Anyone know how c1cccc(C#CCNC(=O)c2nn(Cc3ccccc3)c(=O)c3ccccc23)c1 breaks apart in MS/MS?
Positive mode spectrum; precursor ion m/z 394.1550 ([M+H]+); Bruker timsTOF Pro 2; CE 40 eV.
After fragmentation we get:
large (> 30 %) at m/z 91.054 [C7H7+] 173.035 [C9H5N2O2+] 263.082 [C16H11N2O2+].
medium (5–30 %) at m/z 115.055 [C9H7+] 130.029 [C8H4NO+] 133.065 145.040 [C8H5N2O+] 202.061 [C10H8N3O2+].
small (≤ 5 %) at m/z 205.100 235.086 [C15H11N2O+].
CCS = 205.8
